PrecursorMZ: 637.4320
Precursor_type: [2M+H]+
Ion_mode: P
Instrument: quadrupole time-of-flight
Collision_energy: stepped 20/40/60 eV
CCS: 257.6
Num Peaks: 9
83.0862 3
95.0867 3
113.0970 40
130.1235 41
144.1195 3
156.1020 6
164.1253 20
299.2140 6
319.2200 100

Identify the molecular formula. C16H28F2N2O2
Groups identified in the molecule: urea
Record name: 1-[1-(4,4-difluorocyclohexyl)ethyl]-3-[(3-methyloxan-4-yl)methyl]urea
Identify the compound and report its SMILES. C(=O)(NCC1CCOCC1C)NC(C)C1CCC(F)(F)CC1
